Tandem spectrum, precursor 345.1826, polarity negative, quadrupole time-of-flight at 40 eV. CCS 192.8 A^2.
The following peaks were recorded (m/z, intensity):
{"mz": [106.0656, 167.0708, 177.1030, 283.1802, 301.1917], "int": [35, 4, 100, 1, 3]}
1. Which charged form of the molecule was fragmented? [M-H]-
2. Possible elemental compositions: C19H26N2O4 (+1.8 ppm), C13H28F2N2O6 (-4.8 ppm), C14H26F4N2O3 (+5.5 ppm); 38 CHNOPSFCl formulas within 10 ppm
3. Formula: C19H26N2O4
4. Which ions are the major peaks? 301.1917 C18H25N2O2-, 177.1030 C10H13N2O-, 167.0708 C9H11O3-, 106.0656 C7H8N-
5. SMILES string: CCNC(=O)c1ccc(NC(=O)CC2(C(=O)O)CCCCC2)c(C)c1
